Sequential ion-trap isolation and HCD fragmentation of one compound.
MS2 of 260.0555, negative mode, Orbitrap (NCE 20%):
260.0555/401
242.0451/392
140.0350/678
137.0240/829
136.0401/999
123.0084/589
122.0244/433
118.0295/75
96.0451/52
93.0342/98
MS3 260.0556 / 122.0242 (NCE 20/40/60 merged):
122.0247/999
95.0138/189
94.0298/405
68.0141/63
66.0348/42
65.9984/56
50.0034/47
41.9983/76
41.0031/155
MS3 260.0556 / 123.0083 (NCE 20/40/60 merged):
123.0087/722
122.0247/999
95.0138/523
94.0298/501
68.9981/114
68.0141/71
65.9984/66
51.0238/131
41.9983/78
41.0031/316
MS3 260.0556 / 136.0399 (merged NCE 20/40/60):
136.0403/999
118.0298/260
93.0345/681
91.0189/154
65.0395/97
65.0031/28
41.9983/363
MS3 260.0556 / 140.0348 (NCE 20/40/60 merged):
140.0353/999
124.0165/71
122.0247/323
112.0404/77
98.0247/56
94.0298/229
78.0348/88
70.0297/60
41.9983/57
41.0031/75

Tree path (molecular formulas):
C13H10NO5-, minus C7H6O3 gives C6H4NO2-
C13H10NO5-, minus C7H7NO2 gives C6H3O3-
C13H10NO5-, minus C6H4O3 gives C7H6NO2-
C13H10NO5-, minus C7H4O2 gives C6H6NO3-
adduct	[M-H]-
formula	C13H11NO5
smiles	O=C(NC1=CC(=O)C2OC2C1O)c1ccccc1O
name	(+)-DHMEQ
